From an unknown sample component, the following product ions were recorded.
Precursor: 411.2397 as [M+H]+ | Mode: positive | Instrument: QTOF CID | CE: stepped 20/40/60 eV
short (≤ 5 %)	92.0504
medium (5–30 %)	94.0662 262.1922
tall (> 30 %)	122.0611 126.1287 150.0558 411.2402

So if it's [M+H]+, the molecule itself is 411.2397 - 1.0073 = 410.2324 Da.
Note: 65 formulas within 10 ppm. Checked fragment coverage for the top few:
C16H30N10OS -0.1 ppm, 100%
C20H31FN4O4 -1.2 ppm, 100%
C23H30N4O3 +1.5 ppm, 100%
C21H35N2O4P -2.5 ppm, 100%
C13H28F2N10O3 +2.5 ppm, 100%
Candidate C23H30N4O3 preferred (+1.5 ppm, RDBE 11); candidates such as C16H30N10OS achieve the same coverage only with more heteroatom kinds.
Key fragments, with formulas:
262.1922 C15H24N3O+, loss of C8H7NO2
150.0558 C8H8NO2+, loss of C15H23N3O
126.1287 C8H16N+, loss of C15H15N3O3
122.0611 C7H8NO+, loss of C16H23N3O2
94.0662 C6H8N+, loss of C17H23N3O3
92.0504 C6H6N+, loss of C17H25N3O3
Observed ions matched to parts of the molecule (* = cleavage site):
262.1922 *Nc1ccc(NC(=O)CN2CCCCCCC2)cc1
150.0558 *C(=O)Cn1ccc(C)cc1=O
126.1287 *CN1CCCCCCC1
122.0611 *Cn1ccc(C)cc1=O
Spectrum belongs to N-{4-[2-(azocan-1-yl)acetamido]phenyl}-2-(4-methyl-2-oxo-1,2-dihydropyridin-1-yl)acetamide (C23H30N4O3); structure given as Cc1ccn(CC(=O)Nc2ccc(NC(=O)CN3CCCCCCC3)cc2)c(=O)c1.
